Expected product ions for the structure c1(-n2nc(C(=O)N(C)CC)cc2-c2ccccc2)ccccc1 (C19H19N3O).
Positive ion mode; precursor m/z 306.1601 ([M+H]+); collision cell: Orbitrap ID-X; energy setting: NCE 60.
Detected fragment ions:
peak_list <- data.frame(mz = c(89.038, 91.054, 95.049, 116.049, 141.045, 165.070, 191.073, 192.081, 218.084, 219.092, 247.087),
  intensity = c(21, 8, 11, 100, 17, 64, 17, 34, 58, 44, 21))
